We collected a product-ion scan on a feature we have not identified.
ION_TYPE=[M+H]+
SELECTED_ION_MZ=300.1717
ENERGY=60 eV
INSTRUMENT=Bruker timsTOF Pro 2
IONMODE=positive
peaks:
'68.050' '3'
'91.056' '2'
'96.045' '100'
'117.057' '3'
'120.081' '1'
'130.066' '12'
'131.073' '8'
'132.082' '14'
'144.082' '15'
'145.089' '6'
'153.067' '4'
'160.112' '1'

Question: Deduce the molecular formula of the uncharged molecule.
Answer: C17H21N3O2
Question: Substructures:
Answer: aniline nitrogen, benzene ring, pyrimidine
Question: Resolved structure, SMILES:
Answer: CC1CCN(Cc2cn(C)c(=O)n(C)c2=O)c2ccccc21
